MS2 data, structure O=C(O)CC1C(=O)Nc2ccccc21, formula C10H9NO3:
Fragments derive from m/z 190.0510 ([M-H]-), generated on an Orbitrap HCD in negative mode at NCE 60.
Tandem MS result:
m=41.0031 i=7 [C2HO-]
m=41.9984 i=11 [CNO-]
m=116.0508 i=36 [C8H6N-]
m=128.0508 i=3 [C9H6N-]
m=131.0379 i=100 [C8H5NO-]
m=144.0458 i=59 [C9H6NO-]
m=146.0615 i=10 [C9H8NO-]
